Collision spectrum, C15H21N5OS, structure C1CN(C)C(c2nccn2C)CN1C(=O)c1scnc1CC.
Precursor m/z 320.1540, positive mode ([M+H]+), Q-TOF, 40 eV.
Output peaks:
ProductMz | I
83.0601 | 42
97.0762 | 21
98.0840 | 37
112.0216 | 4
140.0169 | 100
238.1011 | 16
